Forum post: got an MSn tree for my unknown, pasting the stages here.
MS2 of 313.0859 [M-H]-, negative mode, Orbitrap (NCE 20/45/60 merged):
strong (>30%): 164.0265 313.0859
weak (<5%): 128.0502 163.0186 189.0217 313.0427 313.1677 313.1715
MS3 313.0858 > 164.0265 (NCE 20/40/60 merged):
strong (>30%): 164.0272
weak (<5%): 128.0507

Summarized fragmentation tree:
C16H14ClN4O- -(C7H7N3O)-> C9H7ClN-
Question: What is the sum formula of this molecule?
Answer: C16H15ClN4O
Question: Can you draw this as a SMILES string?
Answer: Cc1cc(Cl)cc2cc(C(=O)N3Cc4cnn(C)c4C3)[nH]c12
